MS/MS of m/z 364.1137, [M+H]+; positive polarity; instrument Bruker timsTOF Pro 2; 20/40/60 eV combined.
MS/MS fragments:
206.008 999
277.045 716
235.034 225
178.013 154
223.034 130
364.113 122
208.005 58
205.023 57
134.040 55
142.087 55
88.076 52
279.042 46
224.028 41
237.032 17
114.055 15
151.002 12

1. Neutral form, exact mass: 363.1053
2. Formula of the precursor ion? C17H19FN3O3S+
3. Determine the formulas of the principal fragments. 277.045 C13H10FN2O2S+, 235.034 C11H8FN2OS+, 206.008 C10H5FNOS+
4. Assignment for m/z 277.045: C13H10FN2O2S+
5. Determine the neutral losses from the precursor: C4H9NO (morpholine) to 277.045
6. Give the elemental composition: C17H18FN3O3S
7. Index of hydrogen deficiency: 10
8. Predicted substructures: amide, benzene ring, morpholine, thiazole, aryl fluoride
9. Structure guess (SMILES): O=C(NCCC(=O)N1CCOCC1)c1csc(-c2ccccc2F)n1
